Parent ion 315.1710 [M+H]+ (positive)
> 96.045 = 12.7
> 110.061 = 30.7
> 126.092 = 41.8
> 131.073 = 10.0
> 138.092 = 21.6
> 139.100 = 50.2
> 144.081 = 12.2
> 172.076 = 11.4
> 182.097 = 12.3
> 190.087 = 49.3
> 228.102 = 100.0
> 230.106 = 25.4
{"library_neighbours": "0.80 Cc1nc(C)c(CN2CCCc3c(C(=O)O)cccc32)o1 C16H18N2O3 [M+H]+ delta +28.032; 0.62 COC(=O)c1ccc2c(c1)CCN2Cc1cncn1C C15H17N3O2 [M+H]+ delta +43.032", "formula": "C18H22N2O3", "precursor_ion": "C18H23N2O3+", "fragments": "190.087 C11H12NO2+; 139.100 C8H13NO+; 126.092 C7H12NO+", "smiles": "CCCc1nc(C)c(CN2CCCc3c(C(=O)O)cccc32)o1", "instrument": "Bruker timsTOF Pro 2", "collision_energy": "40 eV", "ccs": "176.8"}
